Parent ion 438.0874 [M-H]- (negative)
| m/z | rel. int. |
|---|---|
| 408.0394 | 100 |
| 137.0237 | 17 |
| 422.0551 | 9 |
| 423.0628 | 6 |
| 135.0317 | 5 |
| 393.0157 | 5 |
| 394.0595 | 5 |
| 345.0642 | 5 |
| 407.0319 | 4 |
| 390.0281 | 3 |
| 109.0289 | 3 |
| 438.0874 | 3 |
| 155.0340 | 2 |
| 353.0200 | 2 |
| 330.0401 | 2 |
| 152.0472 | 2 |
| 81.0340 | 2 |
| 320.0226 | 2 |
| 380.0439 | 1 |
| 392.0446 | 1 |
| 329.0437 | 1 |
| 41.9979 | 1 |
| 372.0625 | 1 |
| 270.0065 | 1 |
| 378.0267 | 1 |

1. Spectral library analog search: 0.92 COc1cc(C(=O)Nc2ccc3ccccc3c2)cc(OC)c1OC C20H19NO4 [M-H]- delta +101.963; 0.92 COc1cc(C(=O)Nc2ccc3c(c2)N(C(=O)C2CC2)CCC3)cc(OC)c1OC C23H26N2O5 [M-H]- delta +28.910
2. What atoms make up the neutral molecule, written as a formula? C22H18ClN3O5
3. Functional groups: amide, methoxy, benzene ring, pyridine, aryl chloride
4. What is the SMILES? COc1cc(C(=O)Nc2ccc(Cl)c(-c3nc4ncccc4o3)c2)cc(OC)c1OC
5. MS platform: Orbitrap ID-X
6. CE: NCE 45
